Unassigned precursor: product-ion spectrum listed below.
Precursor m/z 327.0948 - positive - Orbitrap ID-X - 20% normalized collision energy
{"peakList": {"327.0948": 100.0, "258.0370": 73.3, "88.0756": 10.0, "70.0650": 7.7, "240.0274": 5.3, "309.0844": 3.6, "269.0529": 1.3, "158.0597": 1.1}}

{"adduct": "[M+H]+", "formula": "C15H13F3N2O3", "smiles": "CC1(O)CN(C(=O)c2cc3ccc(C(F)(F)F)cc3[nH]c2=O)C1"}
